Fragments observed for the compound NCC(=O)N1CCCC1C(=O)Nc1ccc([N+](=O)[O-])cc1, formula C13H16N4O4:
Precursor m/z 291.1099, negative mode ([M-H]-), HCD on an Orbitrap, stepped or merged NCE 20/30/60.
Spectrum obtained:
intense, > 30 %: 137.0353	234.0877	291.1091. moderate, 5–30 %: 45.9930. faint, ≤ 5 %: 107.0372.
